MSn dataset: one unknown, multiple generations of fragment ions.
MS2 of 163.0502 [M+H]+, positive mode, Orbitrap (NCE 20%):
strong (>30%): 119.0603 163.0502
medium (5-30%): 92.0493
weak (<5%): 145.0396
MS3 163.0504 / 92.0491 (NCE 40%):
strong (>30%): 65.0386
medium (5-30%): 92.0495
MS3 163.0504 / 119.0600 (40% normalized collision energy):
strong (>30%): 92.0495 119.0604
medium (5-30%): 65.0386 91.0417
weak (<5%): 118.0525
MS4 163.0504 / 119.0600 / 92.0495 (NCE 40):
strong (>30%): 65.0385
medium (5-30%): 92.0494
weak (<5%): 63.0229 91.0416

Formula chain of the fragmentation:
C8H7N2O2+, minus CO2 gives C7H7N2+, minus CHN gives C6H6N+
- From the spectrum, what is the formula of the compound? C8H6N2O2
- Proposed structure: O=C(O)c1ccc2[nH]ncc2c1
- Identified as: 1H-indazole-5-carboxylic Acid
